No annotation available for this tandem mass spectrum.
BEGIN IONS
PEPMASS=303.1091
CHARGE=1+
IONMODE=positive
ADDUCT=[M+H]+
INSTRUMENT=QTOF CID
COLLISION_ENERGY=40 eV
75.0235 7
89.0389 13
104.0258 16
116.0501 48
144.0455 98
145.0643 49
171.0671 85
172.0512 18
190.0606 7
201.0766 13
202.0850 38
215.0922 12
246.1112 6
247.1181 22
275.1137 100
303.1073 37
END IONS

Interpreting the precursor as [M+H]+ gives M = 303.1091 - 1.0073, i.e. 302.1018 Da.
Candidates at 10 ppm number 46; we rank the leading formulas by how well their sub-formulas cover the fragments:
C14H14N4O4 +1.1 ppm, 100%
C13H17F2N2O2P +7.5 ppm, 100%
C12H11FN8O -7.2 ppm, 96%
Parsimony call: C14H14N4O4 (+1.1 ppm, RDBE 10) beats C13H17F2N2O2P, which covers the fragments equally but needs more heteroatom kinds.
The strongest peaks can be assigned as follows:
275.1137 C13H15N4O3+, loss of carbon monoxide (CO)
247.1181 C12H15N4O2+, loss of C2O2
202.0850 C12H12NO2+, loss of C2H3N3O2
201.0766 C10H9N4O+, loss of C4H6O3
172.0512 C9H6N3O+, loss of C5H9NO3
171.0671 C9H7N4+, loss of C5H8O4
145.0643 C10H9O+, loss of C4H6N4O3
144.0455 C9H6NO+, loss of C5H9N3O3
116.0501 C8H6N+, loss of C6H9N3O4
On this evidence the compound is 4-[4-(1H-1,2,3-triazol-1-yl)benzoyl]morpholine-2-carboxylic acid (C14H14N4O4), SMILES O=C(O)C1CN(C(=O)c2ccc(-n3ccnn3)cc2)CCO1.
